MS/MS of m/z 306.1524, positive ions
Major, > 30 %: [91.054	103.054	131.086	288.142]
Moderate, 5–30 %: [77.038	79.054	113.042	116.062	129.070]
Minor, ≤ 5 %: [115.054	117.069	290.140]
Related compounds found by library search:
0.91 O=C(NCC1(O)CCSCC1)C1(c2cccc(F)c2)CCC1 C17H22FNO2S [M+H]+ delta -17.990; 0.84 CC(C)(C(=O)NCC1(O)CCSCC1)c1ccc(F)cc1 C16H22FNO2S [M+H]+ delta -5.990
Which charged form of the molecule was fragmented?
[M+H]+
What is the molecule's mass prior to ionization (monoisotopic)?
305.1449
Proposed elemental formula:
C17H23NO2S
Annotated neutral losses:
H2O (water) to 288.142
Can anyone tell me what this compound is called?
N-[(4-hydroxythian-4-yl)methyl]-1-phenylcyclobutane-1-carboxamide
Suggested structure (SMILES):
O=C(NCC1(O)CCSCC1)C1(c2ccccc2)CCC1
Instrument:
Bruker timsTOF Pro 2
Which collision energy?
stepped 20/40/60 eV
CCS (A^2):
172.9
